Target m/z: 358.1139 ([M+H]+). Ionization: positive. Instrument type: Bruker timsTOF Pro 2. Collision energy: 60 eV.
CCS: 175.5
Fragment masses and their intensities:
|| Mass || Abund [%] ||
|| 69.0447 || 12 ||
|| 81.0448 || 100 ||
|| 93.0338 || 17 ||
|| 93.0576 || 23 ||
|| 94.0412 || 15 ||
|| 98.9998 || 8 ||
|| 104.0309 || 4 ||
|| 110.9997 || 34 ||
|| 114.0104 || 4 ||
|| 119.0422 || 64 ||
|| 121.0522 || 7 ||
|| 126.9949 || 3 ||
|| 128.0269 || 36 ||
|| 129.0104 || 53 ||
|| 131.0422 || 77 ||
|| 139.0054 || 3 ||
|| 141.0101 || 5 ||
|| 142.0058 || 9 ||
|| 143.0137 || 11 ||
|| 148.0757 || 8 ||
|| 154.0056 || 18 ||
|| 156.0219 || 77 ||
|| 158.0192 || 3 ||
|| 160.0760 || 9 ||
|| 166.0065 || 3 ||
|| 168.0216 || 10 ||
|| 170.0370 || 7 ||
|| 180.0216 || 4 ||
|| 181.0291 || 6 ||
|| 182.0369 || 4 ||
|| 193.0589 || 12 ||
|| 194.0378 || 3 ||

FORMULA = C16H18ClF2N3O2
SMILES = FC(F)n1ccnc1CNc1cc(Cl)ccc1OCC1CCCO1
